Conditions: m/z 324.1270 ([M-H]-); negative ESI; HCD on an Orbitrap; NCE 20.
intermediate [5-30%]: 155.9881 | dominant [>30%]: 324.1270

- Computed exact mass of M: 325.1348
- Determine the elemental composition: C16H23NO4S
- Looking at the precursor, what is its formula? C16H22NO4S-
- What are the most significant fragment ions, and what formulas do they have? 155.9881 C6H4O3S-
- Contained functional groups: amide, sulfone, phenol, benzene ring
- 2D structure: CC1CCC(N(C)C(=O)CS(=O)(=O)c2ccc(O)cc2)CC1
- Name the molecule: 2-(4-hydroxybenzenesulfonyl)-N-methyl-N-(4-methylcyclohexyl)acetamide
